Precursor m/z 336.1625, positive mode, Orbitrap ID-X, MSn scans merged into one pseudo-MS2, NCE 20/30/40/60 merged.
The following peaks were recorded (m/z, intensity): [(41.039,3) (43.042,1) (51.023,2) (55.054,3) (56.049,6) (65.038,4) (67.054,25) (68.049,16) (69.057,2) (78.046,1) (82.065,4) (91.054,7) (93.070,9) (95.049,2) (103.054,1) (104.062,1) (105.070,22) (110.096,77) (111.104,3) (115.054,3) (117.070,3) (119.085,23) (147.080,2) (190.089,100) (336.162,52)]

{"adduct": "[M+H]+", "candidate_formulas": "C18H25NO3S (-0.9 ppm), C19H18FN5 (+1.8 ppm), C15H26FNO4S (-4.3 ppm); 18 CHNOPSFCl formulas within 5 ppm", "formula": "C18H25NO3S", "precursor_ion": "C18H26NO3S+", "fragments": "190.089 C8H16NO2S+, 119.085 C9H11+, 110.096 C7H12N+, 105.070 C8H9+, 67.054 C5H7+", "diagnostic_ions": "91.054 = benzyl/tropylium", "smiles": "Cc1ccccc1CCC(=O)N1C2CCC1CC(S(C)(=O)=O)C2"}
